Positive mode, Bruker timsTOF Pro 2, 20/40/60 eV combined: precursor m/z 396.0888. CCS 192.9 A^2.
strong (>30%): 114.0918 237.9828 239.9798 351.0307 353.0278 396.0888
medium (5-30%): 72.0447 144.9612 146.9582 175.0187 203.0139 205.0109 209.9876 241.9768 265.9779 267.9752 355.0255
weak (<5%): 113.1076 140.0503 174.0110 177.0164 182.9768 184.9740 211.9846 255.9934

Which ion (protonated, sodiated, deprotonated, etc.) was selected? [M+H]+. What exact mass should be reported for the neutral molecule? 395.0803. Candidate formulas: C13H16ClF2N5O5 (+1.8 ppm), C18H19Cl2N3O3 (+3.0 ppm), C13H17F3N5O2PS (+5.7 ppm); 175 CHNOPSFCl formulas within 10 ppm. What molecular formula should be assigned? C18H19Cl2N3O3. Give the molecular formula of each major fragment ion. 351.0307 C16H13Cl2N2O3+, 265.9779 C12H6Cl2NO2+, 237.9828 C11H6Cl2NO+, 114.0918 C6H12NO+, 72.0447 C3H6NO+. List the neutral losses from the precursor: C2H7N (dimethylamine or ethylamine) to 351.0307. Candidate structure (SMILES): O=C(NCCCC(=O)N(C)C)c1cccc(Oc2ccc(Cl)c(Cl)c2)n1.
